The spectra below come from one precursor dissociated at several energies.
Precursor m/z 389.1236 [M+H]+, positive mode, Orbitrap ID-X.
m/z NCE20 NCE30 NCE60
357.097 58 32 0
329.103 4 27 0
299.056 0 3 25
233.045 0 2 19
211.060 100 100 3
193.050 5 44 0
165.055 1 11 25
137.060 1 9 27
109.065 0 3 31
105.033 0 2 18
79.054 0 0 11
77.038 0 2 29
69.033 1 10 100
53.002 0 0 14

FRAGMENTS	357.097 C19H17O7+, 329.103 C18H17O6+, 299.056 C16H11O6+, 211.060 C10H11O5+, 193.050 C10H9O4+, 165.055 C9H9O3+, 137.060 C8H9O2+, 109.065 C7H9O+
FORMULA	C20H20O8
CLASS	Carbonyl compounds
NP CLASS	Polyketides > Cyclic polyketides
NAME	3-O-methylfunicone
SMILES	CC=Cc1occ(C(=O)c2c(OC)cc(OC)cc2C(=O)OC)c(=O)c1OC
